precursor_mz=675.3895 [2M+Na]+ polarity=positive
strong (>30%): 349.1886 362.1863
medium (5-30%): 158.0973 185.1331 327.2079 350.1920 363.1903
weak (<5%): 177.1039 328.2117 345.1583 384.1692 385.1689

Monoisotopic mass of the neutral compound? 326.1994. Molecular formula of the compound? C20H26N2O2. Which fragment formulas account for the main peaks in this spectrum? 349.1886 C20H26N2NaO2+, 185.1331 C14H17+, 158.0973 C11H12N+. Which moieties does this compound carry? amide, benzene ring, pyrrolidine. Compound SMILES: NC(=O)C1CCN(C(=O)C2(Cc3ccccc3)CC3CCC2C3)C1. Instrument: Bruker timsTOF Pro 2. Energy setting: 20/40/60 eV combined. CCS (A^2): 248.7.
